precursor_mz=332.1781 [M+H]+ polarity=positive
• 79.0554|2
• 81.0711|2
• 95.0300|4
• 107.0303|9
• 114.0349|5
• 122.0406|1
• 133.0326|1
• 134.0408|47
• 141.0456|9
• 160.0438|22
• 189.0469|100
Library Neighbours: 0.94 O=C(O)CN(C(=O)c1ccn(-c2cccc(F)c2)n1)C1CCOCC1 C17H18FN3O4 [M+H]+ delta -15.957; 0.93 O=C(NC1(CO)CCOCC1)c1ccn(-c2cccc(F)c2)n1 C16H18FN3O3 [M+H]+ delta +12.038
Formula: C18H22FN3O2
Fragments: 189.0469 C10H6FN2O+; 160.0438 C9H5FN2+; 95.0300 C6H4F+
Rdbe: 9
Groups: amide; alcohol; benzene ring; pyrazole; aryl fluoride
Smiles: N(CC1(CCO)CCCC1)C(=O)c1ccn(-c2cccc(F)c2)n1
Instrument: Bruker timsTOF Pro 2
Collision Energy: 60 eV
Ccs: 182.5
